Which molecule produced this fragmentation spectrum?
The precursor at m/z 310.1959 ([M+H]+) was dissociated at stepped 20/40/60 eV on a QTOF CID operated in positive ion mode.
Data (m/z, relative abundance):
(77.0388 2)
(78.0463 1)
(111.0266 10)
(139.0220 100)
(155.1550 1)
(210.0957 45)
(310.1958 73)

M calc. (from [M+H]+): 310.1959 - 1.0073 = 309.1886 Da
Filtering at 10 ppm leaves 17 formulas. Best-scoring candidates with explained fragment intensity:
C16H27N3OS +3.7 ppm, 100%
C12H27N3O6 -4.4 ppm, 98%
C13H25F2N3O3 +7.2 ppm, 99%
C9H24FN9S +8.7 ppm, 99%
The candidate C16H27N3OS wins on explained fragment intensity; error +3.7 ppm, RDBE 5.
Major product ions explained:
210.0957 C11H16NOS+, loss of C5H12N2
139.0220 C7H7OS+, loss of C9H21N3
111.0266 C6H7S+, loss of C10H21N3O
So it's Cc1cc(C(=O)NCC(C)CN2CCN(C)CC2)c(C)s1, which fits C16H27N3OS.
